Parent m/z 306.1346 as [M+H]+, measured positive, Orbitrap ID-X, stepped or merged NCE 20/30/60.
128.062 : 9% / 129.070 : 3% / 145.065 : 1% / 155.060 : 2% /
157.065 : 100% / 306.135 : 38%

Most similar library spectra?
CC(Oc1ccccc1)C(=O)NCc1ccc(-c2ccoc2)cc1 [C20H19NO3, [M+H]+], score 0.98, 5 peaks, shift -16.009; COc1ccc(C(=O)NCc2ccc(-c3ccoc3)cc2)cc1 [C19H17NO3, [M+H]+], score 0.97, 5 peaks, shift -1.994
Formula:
C17H15N5O
Assign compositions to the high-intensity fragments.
157.065 C11H9O+; 129.070 C10H9+; 128.062 C10H8+
Substructure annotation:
benzene ring; furan; pyrimidine
Proposed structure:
Cc1cc(NCc2ccc(-c3ccoc3)cc2)n2ncnc2n1
